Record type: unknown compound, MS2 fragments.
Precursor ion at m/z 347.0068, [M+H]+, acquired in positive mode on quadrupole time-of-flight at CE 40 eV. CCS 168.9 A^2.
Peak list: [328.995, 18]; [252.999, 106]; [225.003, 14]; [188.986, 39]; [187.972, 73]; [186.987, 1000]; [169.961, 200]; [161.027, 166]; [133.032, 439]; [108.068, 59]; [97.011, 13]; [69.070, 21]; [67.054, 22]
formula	C12H15BrN2O3S
smiles	Cc1cc(NC(=O)CC2CCS(=O)(=O)C2)ncc1Br
